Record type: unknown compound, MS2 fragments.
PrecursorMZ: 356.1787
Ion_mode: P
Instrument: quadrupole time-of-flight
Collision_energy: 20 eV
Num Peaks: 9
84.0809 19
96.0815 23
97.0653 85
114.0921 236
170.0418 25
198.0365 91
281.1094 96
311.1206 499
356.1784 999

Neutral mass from [M+H]+: 356.1787 - 1.0073 = 355.1714 Da.
Mass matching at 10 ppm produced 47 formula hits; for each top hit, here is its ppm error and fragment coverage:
C12H21N9O4 -0.6 ppm, 100%
C12H29N5O3S2 +0.7 ppm, 100%
C17H23F2N3O3 +1.9 ppm, 100%
C11H25N5O8 +3.1 ppm, 100%
C20H22FN3O2 +5.1 ppm, 100%
Spectrum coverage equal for C17H23F2N3O3 and C12H21N9O4. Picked C17H23F2N3O3, +1.9 ppm, RDBE 7.
Breaking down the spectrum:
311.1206 C15H17F2N2O3+, loss of dimethylamine or ethylamine (C2H7N)
281.1094 C14H15F2N2O2+, loss of C3H9NO
198.0365 C9H6F2NO2+, loss of C8H18N2O
114.0921 C6H12NO+, loss of C11H12F2N2O2
97.0653 C6H9O+, loss of C11H15F2N3O2
Substructure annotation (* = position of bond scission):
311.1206 *C1(CNC(=O)CNC(=O)c2cc(F)cc(F)c2)CCOCC1
198.0365 *C(=O)CNC(=O)c1cc(F)cc(F)c1
97.0653 *CC1(*)CCOCC1
Compound: CN(C)C1(CNC(=O)CNC(=O)c2cc(F)cc(F)c2)CCOCC1; Formula: C17H23F2N3O3
